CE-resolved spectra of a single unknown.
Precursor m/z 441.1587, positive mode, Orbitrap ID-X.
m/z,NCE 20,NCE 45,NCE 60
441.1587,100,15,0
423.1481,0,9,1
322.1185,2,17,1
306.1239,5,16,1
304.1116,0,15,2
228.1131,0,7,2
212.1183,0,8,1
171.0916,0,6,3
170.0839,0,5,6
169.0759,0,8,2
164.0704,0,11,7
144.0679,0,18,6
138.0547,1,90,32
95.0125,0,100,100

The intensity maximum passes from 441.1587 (C22H25N4O4S+) at low energy to 95.0125 (C5H3O2+) at high energy.
- So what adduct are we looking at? [M+H]+
- Write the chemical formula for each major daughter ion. 306.1239 C18H16N3O2+; 304.1116 C15H18N3O2S+; 164.0704 C9H10NO2+; 144.0679 C9H8N2+; 138.0547 C7H8NO2+; 95.0125 C5H3O2+
- Suggest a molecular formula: C22H24N4O4S
- Chemical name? 2-[4-(FURAN-2-CARBONYL)PIPERAZIN-1-YL]-6-(PYRROLIDINE-1-SULFONYL)QUINOLINE
- Propose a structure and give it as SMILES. O=C(c1ccco1)N1CCN(c2ccc3cc(S(=O)(=O)N4CCCC4)ccc3n2)CC1
